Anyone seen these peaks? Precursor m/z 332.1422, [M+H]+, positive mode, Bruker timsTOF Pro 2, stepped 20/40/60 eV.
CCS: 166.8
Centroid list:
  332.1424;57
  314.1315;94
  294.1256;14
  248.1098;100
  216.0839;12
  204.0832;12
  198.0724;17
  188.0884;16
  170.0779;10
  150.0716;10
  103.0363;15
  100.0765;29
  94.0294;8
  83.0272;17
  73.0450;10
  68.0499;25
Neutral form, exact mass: 331.1344
Formula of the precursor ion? C14H20F2N3O4+
Key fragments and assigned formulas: 314.1315 C14H18F2N3O3+, 248.1098 C11H16F2NO3+, 100.0765 C5H10NO+
Deduce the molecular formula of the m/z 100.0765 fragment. C5H10NO+
Mass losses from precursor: H2O (water) to 314.1315
Determine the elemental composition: C14H19F2N3O4
Rings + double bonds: 6
Substructures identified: amide, alcohol, methoxy, pyrrolidine
Suggested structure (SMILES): COC1CC(c2nc(C)no2)N(C(=O)C(F)(F)C2(O)CCC2)C1
